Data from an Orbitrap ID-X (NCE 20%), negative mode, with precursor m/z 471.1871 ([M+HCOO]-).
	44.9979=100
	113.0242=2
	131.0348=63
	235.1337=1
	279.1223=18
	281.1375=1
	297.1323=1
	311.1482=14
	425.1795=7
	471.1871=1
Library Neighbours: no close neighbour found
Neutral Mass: 426.1890
Formula: C21H30O9
Class: Lipids and lipid-like molecules > Prenol lipids > Sesquiterpenoids
Smiles: C=C(C(=O)OC1CC2(C)C(O)CCC(C=O)C2C(O)C1C(=C)C(=O)OC)C(O)CO
